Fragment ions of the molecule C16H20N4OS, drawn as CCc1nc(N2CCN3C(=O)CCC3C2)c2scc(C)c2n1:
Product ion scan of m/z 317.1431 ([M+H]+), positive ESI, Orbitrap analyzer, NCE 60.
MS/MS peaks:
m/z 177.0481, intensità 34 "C9H9N2S+"; m/z 178.0559, intensità 19 "C9H10N2S+";
m/z 179.0638, intensità 25 "C9H11N2S+"; m/z 194.0747, intensità 56 "C9H12N3S+";
m/z 206.0748, intensità 38 "C10H12N3S+"; m/z 220.0906, intensità 38 "C11H14N3S+";
m/z 232.0906, intensità 100 "C12H14N3S+"; m/z 317.1438, intensità 19 "C16H21N4OS+"
